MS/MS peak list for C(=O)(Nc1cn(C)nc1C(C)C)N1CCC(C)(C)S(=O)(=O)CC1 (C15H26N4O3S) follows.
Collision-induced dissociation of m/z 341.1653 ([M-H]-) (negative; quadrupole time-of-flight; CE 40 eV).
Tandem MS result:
Mass|intensity|ion
176.0754|1000|C7H14NO2S-
63.9624|862|O2S-
90.9859|712|C2H3O2S-
64.9702|72|HO2S-
123.0806|21|C8H11O-
82.0291|20|C4H4NO-
CCS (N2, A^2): 183.7
